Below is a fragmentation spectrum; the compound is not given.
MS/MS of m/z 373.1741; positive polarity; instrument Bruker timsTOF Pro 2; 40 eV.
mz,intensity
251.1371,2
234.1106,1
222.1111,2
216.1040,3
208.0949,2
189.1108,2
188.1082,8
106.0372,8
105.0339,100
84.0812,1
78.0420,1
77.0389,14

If [M+H]+ is correct, the neutral compound is 373.1741 - 1.0073 = 372.1668 Da.
Taking C18H23F3N2O3 from the 82 candidates at 10 ppm (+2.0 ppm error, RDBE 7).
With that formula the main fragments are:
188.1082 C9H15FNO2+, loss of C9H9F2NO
105.0339 C7H5O+, loss of C11H19F3N2O2; benzoyl
77.0389 C6H5+, loss of C12H19F3N2O3; phenyl
Final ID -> CCC(NC(=O)C1CCCN(C(=O)c2ccccc2)C1)C(O)C(F)(F)F | C18H23F3N2O3
